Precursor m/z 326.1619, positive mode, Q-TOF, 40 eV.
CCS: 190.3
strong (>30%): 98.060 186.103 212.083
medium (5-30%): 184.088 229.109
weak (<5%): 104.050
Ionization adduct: [M+H]+
Proposed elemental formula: C17H19N5O2
Write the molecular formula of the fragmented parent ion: C17H20N5O2+
For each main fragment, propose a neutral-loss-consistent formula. 229.109 C12H13N4O+; 212.083 C12H10N3O+; 186.103 C11H12N3+; 184.088 C11H10N3+; 98.060 C5H8NO+
The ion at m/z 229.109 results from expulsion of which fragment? C5H7NO
Anyone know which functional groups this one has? amide, lactam, benzene ring
What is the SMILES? CN1CC(NC(=O)c2ccc(-c3nc(C4CC4)n[nH]3)cc2)CC1=O
